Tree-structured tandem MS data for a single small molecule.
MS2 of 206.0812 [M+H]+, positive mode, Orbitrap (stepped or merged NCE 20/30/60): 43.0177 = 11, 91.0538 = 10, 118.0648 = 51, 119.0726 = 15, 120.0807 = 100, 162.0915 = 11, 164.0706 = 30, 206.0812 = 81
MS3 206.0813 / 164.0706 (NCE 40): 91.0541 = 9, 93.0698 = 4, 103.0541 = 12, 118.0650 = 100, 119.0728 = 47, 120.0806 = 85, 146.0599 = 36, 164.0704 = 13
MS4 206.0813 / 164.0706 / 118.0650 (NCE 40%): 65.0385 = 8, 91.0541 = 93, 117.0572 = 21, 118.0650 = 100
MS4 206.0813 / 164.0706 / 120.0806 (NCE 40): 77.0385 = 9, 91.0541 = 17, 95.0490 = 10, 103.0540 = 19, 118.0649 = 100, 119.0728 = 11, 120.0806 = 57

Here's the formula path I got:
C11H12NO3+, minus C2H2O gives C9H10NO2+, minus CH2O2 gives C8H8N+
C11H12NO3+, minus C2H2O gives C9H10NO2+, minus CO2 gives C8H10N+
Top-ranked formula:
C11H11NO3
Resolved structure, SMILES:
c1cc2c(cc1C(=O)O)CCN2C(C)=O
